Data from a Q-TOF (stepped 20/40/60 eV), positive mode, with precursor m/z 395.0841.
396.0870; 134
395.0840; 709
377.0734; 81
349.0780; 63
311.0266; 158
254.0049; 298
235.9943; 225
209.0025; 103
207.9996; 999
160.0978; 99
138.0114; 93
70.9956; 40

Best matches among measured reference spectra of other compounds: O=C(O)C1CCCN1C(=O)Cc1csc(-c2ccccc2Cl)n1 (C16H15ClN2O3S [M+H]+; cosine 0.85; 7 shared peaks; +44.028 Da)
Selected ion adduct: [M+H]+
exact_mass_neutral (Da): 394.0754
Possible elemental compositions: C15H18Cl2F2N4O2 (-1.7 ppm), C18H19ClN2O4S (+3.6 ppm), C16H15FN4O5S (+5.3 ppm), C19H11F5N2O2 (+7.0 ppm); 211 CHNOPSFCl formulas within 10 ppm
Formula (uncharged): C18H19ClN2O4S
Structure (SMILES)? O=C(O)CN(C(=O)Cc1csc(-c2ccccc2Cl)n1)C1CCOCC1
